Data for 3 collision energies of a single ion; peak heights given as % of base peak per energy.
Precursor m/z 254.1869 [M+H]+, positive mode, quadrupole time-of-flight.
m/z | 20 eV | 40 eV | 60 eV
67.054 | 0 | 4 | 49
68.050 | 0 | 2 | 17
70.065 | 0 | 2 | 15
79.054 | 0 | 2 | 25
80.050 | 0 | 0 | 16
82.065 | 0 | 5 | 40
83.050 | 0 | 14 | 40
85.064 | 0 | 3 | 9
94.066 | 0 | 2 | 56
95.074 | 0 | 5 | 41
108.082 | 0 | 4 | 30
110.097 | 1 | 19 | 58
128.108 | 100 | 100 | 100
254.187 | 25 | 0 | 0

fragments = 128.108 C7H14NO+, 110.097 C7H12N+, 108.082 C7H10N+, 95.074 C6H9N+, 94.066 C6H8N+, 83.050 C5H7O+, 82.065 C5H8N+, 80.050 C5H6N+
formula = C13H23N3O2
smiles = CC(C)(C)c1nc(CN2CCC(CO)CC2)no1
